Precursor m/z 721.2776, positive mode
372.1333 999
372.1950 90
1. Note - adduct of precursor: [2M+Na]+
2. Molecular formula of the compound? C20H19N3O3
3. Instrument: Bruker timsTOF Pro 2
4. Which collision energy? 20 eV
5. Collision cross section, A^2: 207.7
